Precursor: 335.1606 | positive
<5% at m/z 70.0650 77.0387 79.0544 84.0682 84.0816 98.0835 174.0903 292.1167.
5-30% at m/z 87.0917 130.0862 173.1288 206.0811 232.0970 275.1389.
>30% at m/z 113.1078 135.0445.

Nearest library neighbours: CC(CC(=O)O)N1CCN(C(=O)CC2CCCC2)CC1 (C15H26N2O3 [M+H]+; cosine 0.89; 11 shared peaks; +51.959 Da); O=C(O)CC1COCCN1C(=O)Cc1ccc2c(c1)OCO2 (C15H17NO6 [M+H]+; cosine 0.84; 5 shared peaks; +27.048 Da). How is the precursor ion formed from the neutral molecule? [M+H]+. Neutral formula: C17H22N2O5. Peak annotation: 275.1389 C15H19N2O3+; 135.0445 C8H7O2+; 113.1078 C6H13N2+. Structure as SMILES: CC(CC(=O)O)N1CCN(C(=O)Cc2ccc3c(c2)OCO3)CC1. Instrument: Bruker timsTOF Pro 2. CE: 40 eV. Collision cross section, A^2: 174.9.
